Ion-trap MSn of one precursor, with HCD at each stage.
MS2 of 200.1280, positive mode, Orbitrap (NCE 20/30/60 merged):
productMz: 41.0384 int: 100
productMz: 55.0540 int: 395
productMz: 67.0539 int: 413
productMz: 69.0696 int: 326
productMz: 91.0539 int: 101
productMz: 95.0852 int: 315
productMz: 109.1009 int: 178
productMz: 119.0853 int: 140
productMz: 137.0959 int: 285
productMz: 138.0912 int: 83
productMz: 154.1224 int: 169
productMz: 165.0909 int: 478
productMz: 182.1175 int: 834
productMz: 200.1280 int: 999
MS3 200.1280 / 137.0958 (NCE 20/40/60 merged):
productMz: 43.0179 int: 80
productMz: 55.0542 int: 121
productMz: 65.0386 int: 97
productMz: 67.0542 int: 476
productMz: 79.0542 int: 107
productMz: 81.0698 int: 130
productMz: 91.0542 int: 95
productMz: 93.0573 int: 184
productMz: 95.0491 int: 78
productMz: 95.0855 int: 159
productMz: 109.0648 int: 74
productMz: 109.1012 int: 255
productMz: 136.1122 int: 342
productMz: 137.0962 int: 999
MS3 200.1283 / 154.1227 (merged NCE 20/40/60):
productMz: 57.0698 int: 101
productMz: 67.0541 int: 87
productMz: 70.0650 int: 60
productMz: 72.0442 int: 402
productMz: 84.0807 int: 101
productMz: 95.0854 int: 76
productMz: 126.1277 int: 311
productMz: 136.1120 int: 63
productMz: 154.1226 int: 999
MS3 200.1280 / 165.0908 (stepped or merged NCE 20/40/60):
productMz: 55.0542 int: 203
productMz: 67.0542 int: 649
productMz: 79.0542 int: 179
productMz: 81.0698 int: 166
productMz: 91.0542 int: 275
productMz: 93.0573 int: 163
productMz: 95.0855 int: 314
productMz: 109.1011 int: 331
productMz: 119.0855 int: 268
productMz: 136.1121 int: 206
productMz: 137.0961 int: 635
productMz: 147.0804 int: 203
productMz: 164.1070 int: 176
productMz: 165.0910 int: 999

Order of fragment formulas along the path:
C10H18NO3+, minus CH5NO2 gives C9H13O+
C10H18NO3+, minus CH2O2 gives C9H16NO+
C10H18NO3+, minus H5NO gives C10H13O2+
Question: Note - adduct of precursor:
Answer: [M+H]+
Question: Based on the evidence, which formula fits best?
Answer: C10H17NO3
Question: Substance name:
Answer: 2-(2-methylpropyl)-6-oxopiperidine-4-carboxylic acid
Question: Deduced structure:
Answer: N1C(=O)CC(C(=O)O)CC1CC(C)C
